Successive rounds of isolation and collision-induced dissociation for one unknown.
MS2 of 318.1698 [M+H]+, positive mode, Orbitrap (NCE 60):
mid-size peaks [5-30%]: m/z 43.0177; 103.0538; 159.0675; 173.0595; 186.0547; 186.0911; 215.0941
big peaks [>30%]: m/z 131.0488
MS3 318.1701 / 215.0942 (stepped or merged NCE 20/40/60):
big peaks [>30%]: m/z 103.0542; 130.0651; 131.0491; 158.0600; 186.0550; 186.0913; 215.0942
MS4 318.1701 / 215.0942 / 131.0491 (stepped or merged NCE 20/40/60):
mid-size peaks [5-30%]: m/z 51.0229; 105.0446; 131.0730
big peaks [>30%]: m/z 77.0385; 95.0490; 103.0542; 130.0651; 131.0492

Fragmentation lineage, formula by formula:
C18H24NO4+, minus C5H11O2 gives C13H13NO2+, minus C4H6NO gives C9H7O+
{"formula": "C18H23NO4", "smiles": "CC(=O)C1=C(O)C(=O)N(CCCOC(C)C)C1c1ccccc1"}
